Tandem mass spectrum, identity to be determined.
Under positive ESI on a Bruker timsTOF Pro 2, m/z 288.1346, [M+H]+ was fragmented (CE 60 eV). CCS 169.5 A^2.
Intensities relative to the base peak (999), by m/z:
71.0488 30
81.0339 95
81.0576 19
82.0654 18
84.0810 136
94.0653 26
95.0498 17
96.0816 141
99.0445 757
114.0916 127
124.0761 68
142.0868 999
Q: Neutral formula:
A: C15H17N3O3
Q: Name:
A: 1-[(3-phenyl-1,2,4-oxadiazol-5-yl)methyl]piperidine-3-carboxylic acid
Q: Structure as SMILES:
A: C1CCC(C(=O)O)CN1Cc1nc(-c2ccccc2)no1
